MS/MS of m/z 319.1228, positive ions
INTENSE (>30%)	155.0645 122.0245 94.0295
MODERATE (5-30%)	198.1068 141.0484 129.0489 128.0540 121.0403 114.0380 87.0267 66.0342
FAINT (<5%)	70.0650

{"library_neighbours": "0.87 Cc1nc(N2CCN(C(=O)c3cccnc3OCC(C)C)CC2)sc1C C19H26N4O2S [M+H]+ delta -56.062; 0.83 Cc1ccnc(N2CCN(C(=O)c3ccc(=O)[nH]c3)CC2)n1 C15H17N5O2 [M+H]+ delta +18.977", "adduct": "[M+H]+", "candidate_formulas": "C15H18N4O2S (+1.5 ppm), C13H20FN2O4P (+3.3 ppm), C17H16F2N2O2 (-7.7 ppm); 60 CHNOPSFCl formulas within 10 ppm", "formula": "C15H18N4O2S", "fragments": "155.0645 C7H11N2S+, 122.0245 C6H4NO2+, 94.0295 C5H4NO+", "smiles": "Cc1nc(N2CCN(C(=O)c3cccnc3O)CC2)sc1C", "instrument": "Bruker timsTOF Pro 2", "collision_energy": "60 eV", "ccs": "166.6"}
